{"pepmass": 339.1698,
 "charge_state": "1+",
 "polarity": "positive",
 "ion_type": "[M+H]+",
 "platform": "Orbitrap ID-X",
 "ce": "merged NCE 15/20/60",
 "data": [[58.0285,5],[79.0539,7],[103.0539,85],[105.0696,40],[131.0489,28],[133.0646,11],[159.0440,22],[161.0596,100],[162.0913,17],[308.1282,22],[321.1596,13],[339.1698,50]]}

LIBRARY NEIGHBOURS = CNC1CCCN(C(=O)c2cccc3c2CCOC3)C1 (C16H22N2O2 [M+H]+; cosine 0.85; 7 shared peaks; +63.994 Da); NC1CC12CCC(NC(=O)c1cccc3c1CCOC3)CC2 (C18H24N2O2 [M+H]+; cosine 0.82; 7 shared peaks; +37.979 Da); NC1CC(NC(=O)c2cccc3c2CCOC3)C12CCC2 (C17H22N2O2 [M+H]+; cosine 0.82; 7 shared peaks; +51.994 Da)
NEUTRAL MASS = 338.1630
FORMULA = C20H22N2O3
FRAGMENTS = 308.1282 C19H18NO3+; 161.0596 C10H9O2+; 131.0489 C9H7O+; 105.0696 C8H9+; 103.0539 C8H7+
NEUTRAL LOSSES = CH5N (methylamine) to 308.1282
GROUPS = amide; benzene ring
SMILES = CNC(=O)c1cccc(CCNC(=O)c2cccc3c2CCOC3)c1
